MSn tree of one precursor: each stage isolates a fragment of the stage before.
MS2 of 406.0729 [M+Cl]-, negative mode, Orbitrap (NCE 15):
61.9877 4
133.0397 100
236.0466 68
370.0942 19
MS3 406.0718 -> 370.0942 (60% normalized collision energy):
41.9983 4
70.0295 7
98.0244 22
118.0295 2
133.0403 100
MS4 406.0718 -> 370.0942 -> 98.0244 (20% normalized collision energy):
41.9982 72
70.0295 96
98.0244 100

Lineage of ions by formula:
C19H18Cl2N3O3- -(ClH)-> C19H17ClN3O3- -(C15H13ClN2O)-> C4H4NO2-
1. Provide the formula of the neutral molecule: C19H18ClN3O3
2. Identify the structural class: Benzisoxazoles
3. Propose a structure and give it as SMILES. O=C(CCC(=O)Nc1noc2ccccc12)NCCc1ccc(Cl)cc1
4. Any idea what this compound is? N-(1,2-BENZOXAZOL-3-YL)-N'-[2-(4-CHLOROPHENYL)ETHYL]BUTANEDIAMIDE
